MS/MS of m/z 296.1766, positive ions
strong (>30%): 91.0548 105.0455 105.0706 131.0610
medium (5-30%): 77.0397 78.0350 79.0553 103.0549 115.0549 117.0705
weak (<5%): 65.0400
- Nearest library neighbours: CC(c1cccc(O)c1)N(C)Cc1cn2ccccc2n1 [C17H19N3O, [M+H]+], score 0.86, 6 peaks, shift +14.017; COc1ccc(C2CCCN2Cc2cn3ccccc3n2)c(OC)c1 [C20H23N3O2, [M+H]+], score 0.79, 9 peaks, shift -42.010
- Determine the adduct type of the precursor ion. [M+H]+
- What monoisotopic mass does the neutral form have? 295.1685
- Which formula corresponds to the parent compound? C18H21N3O
- Exercise: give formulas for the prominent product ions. 131.0610 C8H7N2+, 105.0706 C8H9+, 91.0548 C7H7+
- Structural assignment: C(CCO)(c1ccccc1)N(C)Cc1cn2ccccc2n1
- MS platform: Bruker timsTOF Pro 2
- Which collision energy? 60 eV
- CCS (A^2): 169.8
